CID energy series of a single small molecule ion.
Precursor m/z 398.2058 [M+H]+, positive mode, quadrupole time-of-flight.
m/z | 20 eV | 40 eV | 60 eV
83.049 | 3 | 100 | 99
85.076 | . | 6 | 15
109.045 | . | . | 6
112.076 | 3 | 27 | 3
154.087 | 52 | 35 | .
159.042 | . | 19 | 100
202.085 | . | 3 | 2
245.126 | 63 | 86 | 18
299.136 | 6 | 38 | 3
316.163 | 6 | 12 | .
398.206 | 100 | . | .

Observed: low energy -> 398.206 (C20H27F3N3O2+) base peak; high energy -> 159.042 (C8H6F3+) base peak.
Which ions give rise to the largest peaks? 316.163 C15H21F3N3O+, 299.136 C15H18F3N2O+, 245.126 C12H16F3N2+, 159.042 C8H6F3+, 154.087 C8H12NO2+, 112.076 C6H10NO+, 85.076 C4H9N2+, 83.049 C5H7O+
What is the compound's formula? C20H26F3N3O2
Canonical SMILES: CC1CC1C(=O)NCCC(=O)N1CCN(Cc2ccc(C(F)(F)F)cc2)CC1
